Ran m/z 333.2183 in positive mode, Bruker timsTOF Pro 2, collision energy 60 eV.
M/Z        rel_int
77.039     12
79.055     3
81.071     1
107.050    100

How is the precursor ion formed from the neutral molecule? [M+H]+. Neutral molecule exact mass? 332.2100. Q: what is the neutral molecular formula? C19H28N2O3. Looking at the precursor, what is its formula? C19H29N2O3+. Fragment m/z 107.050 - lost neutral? C12H22N2O2. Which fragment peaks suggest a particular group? 107.050 = hydroxybenzyl, 77.039 = phenyl. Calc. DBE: 7. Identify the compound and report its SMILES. CC(NC(=O)NCc1ccc(OC2CCCC2)cc1)C1CCOC1.
